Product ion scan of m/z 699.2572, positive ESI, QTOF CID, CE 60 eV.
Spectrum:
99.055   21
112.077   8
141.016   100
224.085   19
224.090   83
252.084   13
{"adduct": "[2M+H]+", "formula": "C17H17F2N3O3", "fragments": "252.084 C13H12F2NO2+; 112.077 C6H10NO+; 99.055 C4H7N2O+", "groups": "amide; benzene ring; piperidine; aryl fluoride", "smiles": "Cc1cc(NC(=O)C2CCN(C(=O)c3c(F)cccc3F)CC2)no1"}
